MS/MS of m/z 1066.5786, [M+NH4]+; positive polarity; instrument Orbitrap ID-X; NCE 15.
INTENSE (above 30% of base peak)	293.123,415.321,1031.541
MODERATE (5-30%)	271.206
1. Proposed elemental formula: C51H84O22
2. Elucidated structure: CC(CCC1(O)OC2CC3C4CC=C5CC(OC6OC(CO)C(OC7OC(C)C(O)C(O)C7O)C(O)C6OC6OC(C)C(O)C(O)C6O)CCC5(C)C4CCC3(C)C2C1C)COC1OC(CO)C(O)C(O)C1O
